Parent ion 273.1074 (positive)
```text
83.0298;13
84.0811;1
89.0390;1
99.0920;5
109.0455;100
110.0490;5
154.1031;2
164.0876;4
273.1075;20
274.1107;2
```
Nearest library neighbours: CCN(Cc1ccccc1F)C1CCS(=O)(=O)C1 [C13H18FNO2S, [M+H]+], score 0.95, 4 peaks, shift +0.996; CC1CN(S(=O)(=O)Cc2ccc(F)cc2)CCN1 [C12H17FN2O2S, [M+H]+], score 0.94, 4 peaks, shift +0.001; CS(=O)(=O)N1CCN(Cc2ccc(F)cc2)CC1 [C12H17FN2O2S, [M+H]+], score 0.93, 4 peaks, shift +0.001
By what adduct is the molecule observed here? [M+H]+
What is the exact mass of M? 272.0995
Candidate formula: C12H17FN2O2S
Proposed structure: CN(C)C1CN(S(=O)(=O)Cc2cccc(F)c2)C1
Instrument: Bruker timsTOF Pro 2
CE: stepped 20/40/60 eV
Collision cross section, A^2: 156.1
